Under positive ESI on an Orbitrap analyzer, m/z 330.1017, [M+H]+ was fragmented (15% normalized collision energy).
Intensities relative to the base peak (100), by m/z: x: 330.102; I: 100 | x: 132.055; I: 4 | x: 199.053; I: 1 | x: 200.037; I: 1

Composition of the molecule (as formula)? C15H15N5O2S
How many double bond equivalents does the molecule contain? 11
2D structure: O=C(NCc1nc2ncccc2[nH]1)c1csc(C2CCCO2)n1
